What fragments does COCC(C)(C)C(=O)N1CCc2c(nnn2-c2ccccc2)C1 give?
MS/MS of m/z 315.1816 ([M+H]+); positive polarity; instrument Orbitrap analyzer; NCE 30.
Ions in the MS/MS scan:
small peaks (≤ 5 %)	72.0808 [C4H10N+] 95.0240 98.0968 [C6H12N+] 129.0699 132.1021 [C6H14NO2+] 145.1010 165.1021 166.0865 174.0915
mid-size peaks (5–30 %)	55.0542 [C4H7+] 162.1280 201.1135 [C11H13N4+]
big peaks (> 30 %)	87.0804 [C5H11O+] 156.0807 214.0977
